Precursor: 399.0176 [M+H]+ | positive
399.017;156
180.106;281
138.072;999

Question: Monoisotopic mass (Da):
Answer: 398.0100
Question: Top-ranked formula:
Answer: C16H16BrFN2O2S
Question: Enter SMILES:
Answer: O=S(=O)(c1cccc(Br)c1)N1CCN(c2ccc(F)cc2)CC1
Question: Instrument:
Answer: Bruker timsTOF Pro 2
Question: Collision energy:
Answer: stepped 20/40/60 eV
Question: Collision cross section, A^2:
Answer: 180.7
